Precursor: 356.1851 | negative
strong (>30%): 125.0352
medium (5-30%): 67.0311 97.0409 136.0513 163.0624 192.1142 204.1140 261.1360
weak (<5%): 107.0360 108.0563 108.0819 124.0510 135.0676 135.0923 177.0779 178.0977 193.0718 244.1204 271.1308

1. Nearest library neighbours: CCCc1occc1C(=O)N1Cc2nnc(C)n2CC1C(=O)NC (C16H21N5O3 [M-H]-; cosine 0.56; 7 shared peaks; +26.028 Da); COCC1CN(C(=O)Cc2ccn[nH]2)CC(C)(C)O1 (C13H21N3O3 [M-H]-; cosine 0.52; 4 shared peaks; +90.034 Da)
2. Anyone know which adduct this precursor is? [M-H]-
3. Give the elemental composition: C17H23N7O2
4. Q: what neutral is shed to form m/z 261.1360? C4H5N3
5. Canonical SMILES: CNC(=O)C1Cn2c(C)nnc2CN1C(=O)c1ccnn1C1CCCC1
6. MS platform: Bruker timsTOF Pro 2
7. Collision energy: 40 eV
8. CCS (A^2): 185.1
